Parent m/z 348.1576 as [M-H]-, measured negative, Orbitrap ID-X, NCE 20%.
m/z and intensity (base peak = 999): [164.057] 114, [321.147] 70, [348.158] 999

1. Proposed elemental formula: C18H19N7O
2. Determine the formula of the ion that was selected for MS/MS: C18H18N7O-
3. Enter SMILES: Cc1ccc(C)c(-n2ncc(Nc3nc4c(cnn4C)c(=O)[nH]3)c2C)c1
